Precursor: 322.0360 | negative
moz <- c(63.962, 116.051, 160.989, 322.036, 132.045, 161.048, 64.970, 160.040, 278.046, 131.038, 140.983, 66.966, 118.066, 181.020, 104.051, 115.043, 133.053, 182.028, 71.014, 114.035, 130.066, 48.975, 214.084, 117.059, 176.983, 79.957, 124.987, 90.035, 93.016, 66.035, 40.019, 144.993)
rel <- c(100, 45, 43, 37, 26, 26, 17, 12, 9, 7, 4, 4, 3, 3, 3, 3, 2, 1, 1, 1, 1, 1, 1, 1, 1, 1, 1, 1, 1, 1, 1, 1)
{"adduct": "[M-H]-", "neutral_mass": "323.0439", "candidate_formulas": "C8H17ClF2N3O2PS (-0.9 ppm), C12H12F3NO4S (-2.0 ppm), C10H15ClFN5S2 (-2.7 ppm), C16H4F3N5 (+4.3 ppm); 41 CHNOPSFCl formulas within 5 ppm", "formula": "C12H12F3NO4S", "groups": "carboxylic acid; aniline nitrogen; sulfonamide; benzene ring; trifluoromethyl", "smiles": "O=C(O)c1ccc2c(c1)CCN2S(=O)(=O)CCC(F)(F)F", "instrument": "Orbitrap ID-X, MSn scans merged into one pseudo-MS2", "collision_energy": "merged NCE 20/30/40/60"}
